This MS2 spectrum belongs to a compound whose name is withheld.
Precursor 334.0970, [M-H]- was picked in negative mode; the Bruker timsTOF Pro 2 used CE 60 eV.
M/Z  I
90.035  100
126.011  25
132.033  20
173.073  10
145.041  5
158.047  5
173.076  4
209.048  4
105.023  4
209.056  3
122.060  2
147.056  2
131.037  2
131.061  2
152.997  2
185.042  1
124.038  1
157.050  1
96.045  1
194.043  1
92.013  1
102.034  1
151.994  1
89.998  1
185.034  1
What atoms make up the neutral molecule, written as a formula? C16H18ClN3O3
Identify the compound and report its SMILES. O=C(CNC(=O)C1CC1)Nc1ccc(C(=O)NC2CC2)c(Cl)c1
